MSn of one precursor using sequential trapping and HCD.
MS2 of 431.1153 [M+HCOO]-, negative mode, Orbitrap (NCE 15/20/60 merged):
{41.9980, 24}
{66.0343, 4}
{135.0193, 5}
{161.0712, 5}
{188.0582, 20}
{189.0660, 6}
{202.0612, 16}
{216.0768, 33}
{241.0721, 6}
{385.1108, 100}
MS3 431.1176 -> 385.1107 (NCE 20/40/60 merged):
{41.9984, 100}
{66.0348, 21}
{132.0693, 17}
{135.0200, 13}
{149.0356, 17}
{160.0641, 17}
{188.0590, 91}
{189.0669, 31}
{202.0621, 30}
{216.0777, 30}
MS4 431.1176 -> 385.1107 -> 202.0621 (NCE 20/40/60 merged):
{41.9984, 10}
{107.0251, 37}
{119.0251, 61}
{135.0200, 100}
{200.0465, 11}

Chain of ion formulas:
C20H17F2N4O5- -(CH2O2)-> C19H15F2N4O3- -(C9H7F2NO)-> C10H8N3O2-
Question: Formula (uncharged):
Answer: C19H16F2N4O3
Question: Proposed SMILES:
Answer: O=C(Cn1cc(-c2nc(C3CC3)no2)ccc1=O)NCc1ccc(F)cc1F
